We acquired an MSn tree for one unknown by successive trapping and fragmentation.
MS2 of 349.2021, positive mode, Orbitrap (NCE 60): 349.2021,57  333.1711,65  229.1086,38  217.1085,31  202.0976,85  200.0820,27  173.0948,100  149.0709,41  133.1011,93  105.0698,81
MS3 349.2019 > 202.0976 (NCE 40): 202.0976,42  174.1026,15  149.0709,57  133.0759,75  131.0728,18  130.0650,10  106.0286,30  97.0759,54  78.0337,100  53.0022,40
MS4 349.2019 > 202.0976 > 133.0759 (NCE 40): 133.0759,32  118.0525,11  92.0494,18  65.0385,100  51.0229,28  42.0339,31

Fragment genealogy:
C21H25N4O+ -(C10H13N)-> C11H12N3O+
Precursor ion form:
[M+H]+
Which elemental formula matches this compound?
C21H24N4O
What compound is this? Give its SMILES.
c1(C)cc(C)nn1-c1ccc(C(=O)NCc2ccc(C(C)C)cc2)cn1
Annotated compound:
6-(3,5-DIMETHYL-1H-PYRAZOL-1-YL)-N-{[4-(PROPAN-2-YL)PHENYL]METHYL}PYRIDINE-3-CARBOXAMIDE
